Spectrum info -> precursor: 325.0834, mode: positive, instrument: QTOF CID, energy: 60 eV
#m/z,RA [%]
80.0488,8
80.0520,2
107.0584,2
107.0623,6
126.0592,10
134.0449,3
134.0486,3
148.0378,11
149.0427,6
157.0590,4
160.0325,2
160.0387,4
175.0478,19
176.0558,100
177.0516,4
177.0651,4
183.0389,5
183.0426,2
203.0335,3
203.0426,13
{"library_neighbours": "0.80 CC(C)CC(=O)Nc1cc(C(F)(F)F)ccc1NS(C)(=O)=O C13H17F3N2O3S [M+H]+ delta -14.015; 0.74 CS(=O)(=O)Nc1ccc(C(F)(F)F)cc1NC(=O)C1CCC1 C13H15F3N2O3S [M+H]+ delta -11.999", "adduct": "[M+H]+", "candidate_formulas": "C12H15F3N2O3S (+1.8 ppm), C12H18FO7P (-4.0 ppm), C11H13N6O4P (+7.8 ppm); 86 CHNOPSFCl formulas within 10 ppm", "formula": "C12H15F3N2O3S", "smiles": "CC(C)C(=O)Nc1cc(C(F)(F)F)ccc1NS(C)(=O)=O"}
